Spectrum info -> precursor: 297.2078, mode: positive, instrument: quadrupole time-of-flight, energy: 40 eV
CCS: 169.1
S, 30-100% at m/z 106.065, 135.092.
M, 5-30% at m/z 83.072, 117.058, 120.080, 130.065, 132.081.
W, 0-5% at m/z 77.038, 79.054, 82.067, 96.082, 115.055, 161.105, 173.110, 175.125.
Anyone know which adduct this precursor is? [M+H]+
Provide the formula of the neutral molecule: C18H24N4
Annotate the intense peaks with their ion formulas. 135.092 C8H11N2+; 132.081 C9H10N+; 106.065 C7H8N+
Which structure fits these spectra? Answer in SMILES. Cc1ccc(CNCC2CCN(C)C2c2cccnc2)nc1
